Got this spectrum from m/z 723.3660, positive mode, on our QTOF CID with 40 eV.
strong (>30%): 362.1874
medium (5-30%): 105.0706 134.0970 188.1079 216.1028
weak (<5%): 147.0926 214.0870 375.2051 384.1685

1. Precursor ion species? [2M+H]+
2. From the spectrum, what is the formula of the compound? C22H23N3O2
3. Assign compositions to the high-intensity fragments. 362.1874 C22H24N3O2+; 188.1079 C12H14NO+; 134.0970 C9H12N+
4. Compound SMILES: CCc1ccc(-c2noc(C3CC(=O)N(CCc4ccccc4)C3)n2)cc1
